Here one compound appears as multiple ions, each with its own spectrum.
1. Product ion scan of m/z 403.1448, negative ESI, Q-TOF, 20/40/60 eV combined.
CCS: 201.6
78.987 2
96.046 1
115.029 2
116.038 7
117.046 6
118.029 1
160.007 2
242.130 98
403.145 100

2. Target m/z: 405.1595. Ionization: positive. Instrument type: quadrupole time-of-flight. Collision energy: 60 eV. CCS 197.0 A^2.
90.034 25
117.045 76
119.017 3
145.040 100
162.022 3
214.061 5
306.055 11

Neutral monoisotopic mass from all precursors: 404.1521 from 403.1448 as [M-H]-, 404.1522 from 405.1595 as [M+H]+.
Question: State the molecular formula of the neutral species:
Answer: C19H24N4O4S
Question: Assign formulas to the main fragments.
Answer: from the [M-H]- precursor, 242.130 C14H16N3O-; 117.046 C7H5N2-
Question: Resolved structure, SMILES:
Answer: n1c(C(=O)N2CCCCCC2)c2ccccn2c1C(=O)NC1CCS(=O)(=O)C1
